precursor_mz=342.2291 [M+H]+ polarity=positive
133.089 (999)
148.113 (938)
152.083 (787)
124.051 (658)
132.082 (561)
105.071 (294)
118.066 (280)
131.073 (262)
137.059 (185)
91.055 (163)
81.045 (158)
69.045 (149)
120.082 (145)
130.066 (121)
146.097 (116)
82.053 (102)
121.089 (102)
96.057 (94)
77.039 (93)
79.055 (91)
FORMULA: C19H27N5O
SMILES: CCc1nn(C)cc1NC(=O)N1CCN(c2cc(C)ccc2C)CC1
INSTRUMENT: Bruker timsTOF Pro 2
COLLISION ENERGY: 60 eV
CCS: 188.8
